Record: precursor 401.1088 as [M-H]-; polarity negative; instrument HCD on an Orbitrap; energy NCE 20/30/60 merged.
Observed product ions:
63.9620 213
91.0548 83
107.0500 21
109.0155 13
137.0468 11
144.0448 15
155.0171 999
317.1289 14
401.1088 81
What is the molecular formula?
C19H19FN4O3S
Fragment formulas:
155.0171 C7H7O2S-; 91.0548 C7H7-; 63.9620 O2S-
Which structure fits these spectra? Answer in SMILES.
n1cn(Cc2cccc(F)c2)nc1NC(=O)CCS(=O)(=O)c1ccc(C)cc1
What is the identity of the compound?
N-{1-[(3-fluorophenyl)methyl]-1H-1,2,4-triazol-3-yl}-3-(4-methylbenzenesulfonyl)propanamide
